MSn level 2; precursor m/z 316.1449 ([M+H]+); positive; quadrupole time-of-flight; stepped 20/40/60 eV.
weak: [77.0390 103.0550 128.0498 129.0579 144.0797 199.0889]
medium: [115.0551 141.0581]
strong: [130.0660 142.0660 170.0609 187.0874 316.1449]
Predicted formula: C20H17N3O
Annotated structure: Cc1ccc2cnccc2c1C(=O)NCc1cc2ccccc2[nH]1
